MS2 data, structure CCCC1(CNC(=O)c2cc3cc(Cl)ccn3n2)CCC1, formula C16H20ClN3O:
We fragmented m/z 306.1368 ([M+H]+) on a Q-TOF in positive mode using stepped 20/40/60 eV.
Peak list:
mz:116.0376 y:7 ion:C7H4N2+, mz:123.9956 y:17, mz:151.0066 y:17 ion:C7H4ClN2+, mz:179.0017 y:100 ion:C8H4ClN2O+, mz:196.0278 y:35 ion:C8H7ClN3O+, mz:197.0245 y:4, mz:306.1379 y:13 ion:C16H21ClN3O+
